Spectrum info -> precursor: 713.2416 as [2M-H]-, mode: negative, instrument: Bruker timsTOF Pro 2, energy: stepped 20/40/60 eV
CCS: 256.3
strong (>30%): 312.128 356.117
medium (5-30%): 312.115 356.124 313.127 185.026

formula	C16H23NO6S
groups	carboxylic acid; alcohol; methoxy; sulfonamide; benzene ring
smiles	COc1ccc(S(=O)(=O)NCC2CCCCC2O)c(CC(=O)O)c1
name	2-(2-{[(2-hydroxycyclohexyl)methyl]sulfamoyl}-5-methoxyphenyl)acetic acid
